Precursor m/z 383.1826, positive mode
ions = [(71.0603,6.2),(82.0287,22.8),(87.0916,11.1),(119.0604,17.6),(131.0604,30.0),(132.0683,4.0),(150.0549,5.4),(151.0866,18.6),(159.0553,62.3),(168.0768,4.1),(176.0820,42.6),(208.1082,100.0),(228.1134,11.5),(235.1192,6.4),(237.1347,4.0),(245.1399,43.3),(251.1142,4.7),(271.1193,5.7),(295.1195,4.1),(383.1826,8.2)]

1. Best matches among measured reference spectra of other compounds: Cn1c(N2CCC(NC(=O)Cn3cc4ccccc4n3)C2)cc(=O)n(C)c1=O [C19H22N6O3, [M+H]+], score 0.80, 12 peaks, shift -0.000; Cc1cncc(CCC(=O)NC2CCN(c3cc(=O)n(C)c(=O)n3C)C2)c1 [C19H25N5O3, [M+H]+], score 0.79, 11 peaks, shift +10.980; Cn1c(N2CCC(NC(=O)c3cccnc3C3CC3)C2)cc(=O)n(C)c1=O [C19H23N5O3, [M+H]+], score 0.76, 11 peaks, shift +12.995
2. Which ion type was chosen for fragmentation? [M+H]+
3. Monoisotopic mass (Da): 382.1753
4. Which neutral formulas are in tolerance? C19H22N6O3 (0.0 ppm), C17H24F2N6S (+0.5 ppm), C16H26ClF3N4O (+1.6 ppm), C18H32ClFO3S (+2.2 ppm), C14H22F4N6O2 (+3.4 ppm); 41 CHNOPSFCl formulas within 5 ppm
5. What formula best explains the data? C19H22N6O3
6. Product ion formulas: 245.1399 C13H17N4O+, 208.1082 C10H14N3O2+, 159.0553 C9H7N2O+
7. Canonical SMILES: C(=O)(Cn1cnc2ccccc21)NC1CCN(c2cc(=O)n(C)c(=O)n2C)C1
8. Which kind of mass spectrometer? Orbitrap ID-X
9. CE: NCE 45%
